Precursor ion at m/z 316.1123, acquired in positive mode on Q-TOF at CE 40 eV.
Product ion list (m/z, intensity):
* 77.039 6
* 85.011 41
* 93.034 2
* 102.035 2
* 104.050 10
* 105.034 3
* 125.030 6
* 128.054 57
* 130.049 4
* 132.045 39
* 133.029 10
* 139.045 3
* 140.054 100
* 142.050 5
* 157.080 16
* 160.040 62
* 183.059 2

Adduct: [M+H]+
Formula: C16H17N3O2S
Groups: amide; benzene ring; thiazole
Smiles: CCc1nc(CCNC(=O)Cc2noc3ccccc23)cs1
